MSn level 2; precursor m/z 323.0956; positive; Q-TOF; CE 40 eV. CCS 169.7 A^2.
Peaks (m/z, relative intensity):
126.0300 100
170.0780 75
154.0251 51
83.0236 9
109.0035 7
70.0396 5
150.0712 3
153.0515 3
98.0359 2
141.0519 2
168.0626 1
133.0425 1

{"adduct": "[M+H]+", "formula": "C14H12F2N4O3", "smiles": "c1(N)c(C(=O)N2CCc3c(F)ccc(F)c3C2)[nH]c(=O)[nH]c1=O"}
